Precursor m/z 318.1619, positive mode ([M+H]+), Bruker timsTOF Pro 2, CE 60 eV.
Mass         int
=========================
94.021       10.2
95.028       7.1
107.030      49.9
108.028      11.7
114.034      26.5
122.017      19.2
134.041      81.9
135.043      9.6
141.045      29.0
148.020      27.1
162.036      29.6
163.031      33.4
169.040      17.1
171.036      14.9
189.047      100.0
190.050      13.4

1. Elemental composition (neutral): C17H20FN3O2
2. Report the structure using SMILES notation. CC1(C)CC(NC(=O)c2c(F)cccc2-n2cccn2)CCO1
3. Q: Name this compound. N-(2,2-dimethyloxan-4-yl)-2-fluoro-6-(1H-pyrazol-1-yl)benzamide
